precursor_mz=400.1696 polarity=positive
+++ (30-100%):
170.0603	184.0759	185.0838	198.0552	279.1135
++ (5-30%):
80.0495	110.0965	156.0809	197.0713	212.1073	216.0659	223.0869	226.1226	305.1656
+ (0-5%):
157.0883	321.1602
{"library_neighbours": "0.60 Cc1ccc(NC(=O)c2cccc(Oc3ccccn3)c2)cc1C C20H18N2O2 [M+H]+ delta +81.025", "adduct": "[M+H]+", "formula": "C21H25N3O3S", "fragments": "279.1135 C17H15N2O2+; 198.0552 C12H8NO2+; 170.0603 C11H8NO+", "rdbe": "11", "groups": "amide; benzene ring; pyridine; pyrrolidine", "smiles": "CN=S1(=O)CCCC2(CCCN2C(=O)c2cccc(Oc3ccccn3)c2)C1", "instrument": "Orbitrap ID-X", "collision_energy": "60% (normalized)"}
